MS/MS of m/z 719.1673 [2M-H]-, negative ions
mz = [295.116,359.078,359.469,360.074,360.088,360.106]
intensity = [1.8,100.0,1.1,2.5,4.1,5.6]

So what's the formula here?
C14H15F3N4O2S
MS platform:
Bruker timsTOF Pro 2
Which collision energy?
20 eV
CCS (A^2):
259.4
